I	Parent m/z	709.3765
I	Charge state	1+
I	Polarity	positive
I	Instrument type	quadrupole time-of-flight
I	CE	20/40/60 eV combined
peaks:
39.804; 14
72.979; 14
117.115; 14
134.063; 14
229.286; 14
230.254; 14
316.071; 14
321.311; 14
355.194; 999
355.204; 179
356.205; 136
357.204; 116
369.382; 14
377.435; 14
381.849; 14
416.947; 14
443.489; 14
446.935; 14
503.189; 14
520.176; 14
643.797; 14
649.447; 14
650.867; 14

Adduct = [2M+H]+
Formula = C20H23FN4O
Groups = amide, benzene ring, indole, piperidine, imidazole, aryl fluoride
Smiles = C1(c2c[nH]c3cc(F)ccc23)CCN(C(=O)CCc2cncn2C)CC1
